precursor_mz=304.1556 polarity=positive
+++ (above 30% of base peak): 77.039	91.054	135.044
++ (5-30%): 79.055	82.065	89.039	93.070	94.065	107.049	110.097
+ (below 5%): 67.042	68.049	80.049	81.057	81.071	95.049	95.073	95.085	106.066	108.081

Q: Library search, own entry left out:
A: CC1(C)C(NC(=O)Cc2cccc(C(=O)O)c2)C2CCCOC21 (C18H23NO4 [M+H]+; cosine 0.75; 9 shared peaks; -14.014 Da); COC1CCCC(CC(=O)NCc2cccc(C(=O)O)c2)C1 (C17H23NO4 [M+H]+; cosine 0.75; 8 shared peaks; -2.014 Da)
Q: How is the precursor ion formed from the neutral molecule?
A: [M+H]+
Q: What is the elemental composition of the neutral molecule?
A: C17H21NO4
Q: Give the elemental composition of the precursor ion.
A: C17H22NO4+
Q: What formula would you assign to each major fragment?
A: 135.044 C8H7O2+, 110.097 C7H12N+, 91.054 C7H7+, 89.039 C7H5+, 77.039 C6H5+
Q: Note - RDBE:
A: 8
Q: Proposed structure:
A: COC1CC(NC(=O)Cc2cccc(C(=O)O)c2)C12CCC2
Q: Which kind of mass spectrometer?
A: Bruker timsTOF Pro 2
Q: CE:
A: 60 eV
Q: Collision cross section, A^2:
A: 175.4
